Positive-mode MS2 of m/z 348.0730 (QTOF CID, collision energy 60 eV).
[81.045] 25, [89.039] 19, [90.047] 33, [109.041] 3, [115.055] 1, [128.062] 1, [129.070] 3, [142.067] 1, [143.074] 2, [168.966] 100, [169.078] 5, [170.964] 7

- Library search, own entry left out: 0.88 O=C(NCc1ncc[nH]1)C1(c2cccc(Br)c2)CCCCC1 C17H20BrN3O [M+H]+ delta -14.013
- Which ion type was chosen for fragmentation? [M+H]+
- Neutral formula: C16H18BrN3O
- Assigned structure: O=C(Cc1ccn[nH]1)N(Cc1cccc(Br)c1)CC1CC1
